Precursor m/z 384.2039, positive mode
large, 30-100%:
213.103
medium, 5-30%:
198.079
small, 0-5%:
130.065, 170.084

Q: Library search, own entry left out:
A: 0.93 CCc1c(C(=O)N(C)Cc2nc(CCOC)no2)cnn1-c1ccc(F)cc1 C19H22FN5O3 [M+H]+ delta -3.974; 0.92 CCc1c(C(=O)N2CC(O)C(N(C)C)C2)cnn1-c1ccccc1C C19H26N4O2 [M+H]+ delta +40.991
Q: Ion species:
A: [M+H]+
Q: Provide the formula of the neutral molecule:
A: C20H25N5O3
Q: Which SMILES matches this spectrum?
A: c1cccc(-n2ncc(C(=O)N(C)Cc3nc(CCOC)no3)c2CC)c1C
Q: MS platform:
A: Bruker timsTOF Pro 2
Q: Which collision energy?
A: 20/40/60 eV combined
Q: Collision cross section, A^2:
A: 182.9
